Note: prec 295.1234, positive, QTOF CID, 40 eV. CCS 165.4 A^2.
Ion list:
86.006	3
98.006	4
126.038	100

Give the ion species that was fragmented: [M+H]+. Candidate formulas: C21H14N2 (+1.4 ppm), C13H18N4O2S (+3.7 ppm), C9H18N4O7 (-4.8 ppm); 34 CHNOPSFCl formulas within 10 ppm. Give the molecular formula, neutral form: C13H18N4O2S. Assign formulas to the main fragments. 126.038 C6H8NS+; 86.006 C3H4NS+. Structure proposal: CCc1onc(C)c1NC(=O)NC(C)(C)c1nccs1. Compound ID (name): 3-(5-ethyl-3-methyl-1,2-oxazol-4-yl)-1-[2-(1,3-thiazol-2-yl)propan-2-yl]urea.
